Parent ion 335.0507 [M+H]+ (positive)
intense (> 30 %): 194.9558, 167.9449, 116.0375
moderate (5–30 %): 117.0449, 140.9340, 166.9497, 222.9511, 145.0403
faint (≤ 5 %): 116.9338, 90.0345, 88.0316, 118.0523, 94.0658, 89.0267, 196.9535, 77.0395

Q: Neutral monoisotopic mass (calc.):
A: 334.0429
Q: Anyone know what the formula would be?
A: C14H15BrN4O
Q: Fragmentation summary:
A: 194.9558 C7H4BrN2+, 117.0449 C7H5N2+, 116.0375 C7H4N2+
Q: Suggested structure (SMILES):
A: NC12CCC1CN(C(=O)c1cccn3ncc(Br)c13)C2
Q: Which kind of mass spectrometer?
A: Bruker timsTOF Pro 2
Q: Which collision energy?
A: 60 eV
Q: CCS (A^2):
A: 164.2
